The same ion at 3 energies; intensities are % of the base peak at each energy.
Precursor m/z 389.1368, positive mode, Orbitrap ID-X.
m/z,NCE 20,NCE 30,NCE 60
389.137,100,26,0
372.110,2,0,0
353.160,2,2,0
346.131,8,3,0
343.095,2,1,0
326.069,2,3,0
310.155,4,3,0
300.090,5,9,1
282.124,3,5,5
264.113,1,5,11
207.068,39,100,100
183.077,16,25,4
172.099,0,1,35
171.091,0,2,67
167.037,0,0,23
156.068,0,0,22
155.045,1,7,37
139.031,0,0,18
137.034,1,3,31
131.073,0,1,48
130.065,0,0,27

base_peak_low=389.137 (C19H22ClN4O3+); base_peak_high=207.068 (C11H12ClN2+)
- What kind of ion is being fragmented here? [M+H]+
- Formula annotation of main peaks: 264.113 C16H14N3O+, 207.068 C11H12ClN2+, 183.077 C8H11N2O3+, 172.099 C11H12N2+, 171.091 C11H11N2+, 156.068 C10H8N2+, 155.045 C6H7N2O3+, 137.034 C6H5N2O2+
- what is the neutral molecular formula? C19H21ClN4O3
- In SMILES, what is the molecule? CCOC(=O)C1=C(C)NC(=O)NC1c1c(C)nn(-c2ccc(C)cc2)c1Cl
